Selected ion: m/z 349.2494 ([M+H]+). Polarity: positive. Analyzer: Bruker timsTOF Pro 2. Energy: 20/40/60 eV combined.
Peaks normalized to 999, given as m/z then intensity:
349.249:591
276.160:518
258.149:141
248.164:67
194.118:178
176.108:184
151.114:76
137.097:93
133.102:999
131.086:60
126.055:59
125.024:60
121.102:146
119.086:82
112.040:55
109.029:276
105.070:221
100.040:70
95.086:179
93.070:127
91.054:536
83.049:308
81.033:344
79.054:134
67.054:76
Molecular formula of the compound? C20H32N2O3
Q: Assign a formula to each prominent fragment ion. 276.160 C16H22NO3+, 133.102 C10H13+, 91.054 C7H7+
Mass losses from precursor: C4H11N (diethylamine) to 276.160
Present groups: amide; tertiary amine; furan
2D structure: C(=O)(NCC1CCC2(CCCCC2)O1)c1ccc(CN(CC)CC)o1
